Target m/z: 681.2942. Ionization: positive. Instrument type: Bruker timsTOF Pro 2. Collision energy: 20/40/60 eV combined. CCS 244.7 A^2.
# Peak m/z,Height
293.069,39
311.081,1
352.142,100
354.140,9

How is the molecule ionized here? [2M+Na]+
Neutral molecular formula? C13H23N5O3S
